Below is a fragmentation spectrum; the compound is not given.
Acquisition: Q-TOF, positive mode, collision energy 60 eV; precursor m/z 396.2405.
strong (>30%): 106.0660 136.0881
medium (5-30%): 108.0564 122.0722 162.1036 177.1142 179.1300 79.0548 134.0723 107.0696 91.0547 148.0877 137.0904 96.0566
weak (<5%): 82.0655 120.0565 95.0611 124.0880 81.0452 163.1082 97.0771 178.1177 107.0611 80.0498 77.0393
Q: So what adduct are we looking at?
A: [M+H]+
Q: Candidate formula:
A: C22H29N5O2
Q: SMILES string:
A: CC(C)CC(=O)NC(C(=O)N1CCCN(c2cccnn2)CC1)c1ccccc1
